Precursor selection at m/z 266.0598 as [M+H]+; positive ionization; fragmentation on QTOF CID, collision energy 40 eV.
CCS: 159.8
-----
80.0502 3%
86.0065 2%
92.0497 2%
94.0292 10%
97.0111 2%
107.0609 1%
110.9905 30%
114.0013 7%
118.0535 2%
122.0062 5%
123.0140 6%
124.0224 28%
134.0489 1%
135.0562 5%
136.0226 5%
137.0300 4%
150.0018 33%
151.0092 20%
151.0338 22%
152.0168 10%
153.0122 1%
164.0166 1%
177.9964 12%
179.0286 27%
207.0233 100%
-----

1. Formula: C11H11N3O3S
2. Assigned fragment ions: 207.0233 C9H7N2O2S+, 179.0286 C8H7N2OS+, 177.9964 C8H4NO2S+, 152.0168 C7H6NOS+, 151.0338 C7H7N2S+, 151.0092 C7H5NOS+, 150.0018 C7H4NOS+, 124.0224 C6H6NS+
3. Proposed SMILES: CNC(=O)CNC(=O)c1cnc(-c2ccco2)s1
